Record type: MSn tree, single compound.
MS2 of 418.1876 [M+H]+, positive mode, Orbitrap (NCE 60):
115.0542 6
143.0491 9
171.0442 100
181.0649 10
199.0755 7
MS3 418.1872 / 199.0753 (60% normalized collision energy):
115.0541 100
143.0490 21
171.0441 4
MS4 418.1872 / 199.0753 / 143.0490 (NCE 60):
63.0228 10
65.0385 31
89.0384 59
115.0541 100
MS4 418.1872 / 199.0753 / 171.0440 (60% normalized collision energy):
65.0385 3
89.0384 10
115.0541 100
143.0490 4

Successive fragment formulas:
C23H24N5O3+, minus C10H13N5O gives C13H11O2+, minus C3H4O gives C10H7O+
C23H24N5O3+, minus C10H13N5O gives C13H11O2+, minus C2H4 gives C11H7O2+
Q: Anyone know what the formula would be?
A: C23H23N5O3
Q: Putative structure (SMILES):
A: n1c(C)cc(NC(=O)c2c(OCC)ccc3ccccc23)n1-c1nc(=O)cc(CC)[nH]1
